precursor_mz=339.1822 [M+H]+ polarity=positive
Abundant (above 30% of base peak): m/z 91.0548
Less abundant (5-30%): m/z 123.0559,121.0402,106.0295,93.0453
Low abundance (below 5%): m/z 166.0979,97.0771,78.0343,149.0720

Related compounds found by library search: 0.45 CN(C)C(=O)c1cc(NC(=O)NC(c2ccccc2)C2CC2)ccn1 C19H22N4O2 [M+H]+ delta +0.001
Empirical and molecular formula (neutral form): C19H22N4O2
Key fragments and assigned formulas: 123.0559 C6H7N2O+, 121.0402 C6H5N2O+, 91.0548 C7H7+
What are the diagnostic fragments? 91.0548 = benzyl/tropylium
Top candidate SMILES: CN(C)C(=O)c1ccc(NC2CC(=O)N(Cc3ccccc3)C2)nc1
Instrument: Bruker timsTOF Pro 2
Energy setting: 60 eV
CCS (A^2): 179.1
